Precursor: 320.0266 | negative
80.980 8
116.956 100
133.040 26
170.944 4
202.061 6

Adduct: [M-H]-
Neutral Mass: 321.0339
Formula: C14H12ClN3O2S
Smiles: O=C(NCCn1cc(-c2ccoc2)cn1)c1ccc(Cl)s1
Instrument: Orbitrap ID-X
Collision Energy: NCE 30
